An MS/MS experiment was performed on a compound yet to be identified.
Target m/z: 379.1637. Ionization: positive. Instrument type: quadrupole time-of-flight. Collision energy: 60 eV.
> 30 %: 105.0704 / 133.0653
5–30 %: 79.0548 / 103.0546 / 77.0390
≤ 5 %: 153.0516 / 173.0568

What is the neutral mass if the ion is [M+H]+? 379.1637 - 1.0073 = 378.1564 Da.
Mass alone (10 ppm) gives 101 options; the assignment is C20H21F3N2O2, error +2.4 ppm, RDBE 10.
Given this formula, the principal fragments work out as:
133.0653 C9H9O+, loss of C11H13F3N2O
105.0704 C8H9+, loss of C12H13F3N2O2
103.0546 C8H7+, loss of C12H15F3N2O2
79.0548 C6H7+, loss of C14H15F3N2O2
77.0390 C6H5+, loss of C14H17F3N2O2; phenyl
Spectrum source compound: Cc1cc(C)cc(C(=O)NCC(=O)NC(C)c2cccc(C(F)(F)F)c2)c1, C20H21F3N2O2.
